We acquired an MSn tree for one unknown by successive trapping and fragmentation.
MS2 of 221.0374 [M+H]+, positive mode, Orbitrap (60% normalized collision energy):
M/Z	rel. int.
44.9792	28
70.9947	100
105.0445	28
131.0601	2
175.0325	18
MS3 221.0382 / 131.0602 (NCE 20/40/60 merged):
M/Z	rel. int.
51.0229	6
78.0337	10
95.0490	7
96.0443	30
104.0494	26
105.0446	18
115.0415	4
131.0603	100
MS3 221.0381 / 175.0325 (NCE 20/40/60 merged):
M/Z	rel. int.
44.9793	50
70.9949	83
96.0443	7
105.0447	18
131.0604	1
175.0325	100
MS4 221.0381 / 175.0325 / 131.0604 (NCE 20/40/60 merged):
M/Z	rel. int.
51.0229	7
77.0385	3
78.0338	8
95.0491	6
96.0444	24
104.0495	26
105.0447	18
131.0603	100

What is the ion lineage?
C10H9N2O2S+, minus CH2O2 gives C9H7N2S+, minus CS gives C8H7N2+
Give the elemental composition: C10H8N2O2S
Suggested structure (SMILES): O=C(O)Cc1csc(-c2ccccn2)n1
